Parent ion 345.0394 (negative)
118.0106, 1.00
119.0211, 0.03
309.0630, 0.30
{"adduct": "[M+Cl]-", "neutral_mass": "310.0700", "formula": "C13H12F2N4OS", "fragments": "309.0630 C13H11F2N4OS-, 118.0106 C4H2F2NO-", "groups": "thiophene; pyrimidine", "smiles": "CCc1nc(NCc2cc(C(F)F)on2)c2ccsc2n1", "instrument": "Bruker timsTOF Pro 2", "collision_energy": "20/40/60 eV combined", "ccs": "178.1"}
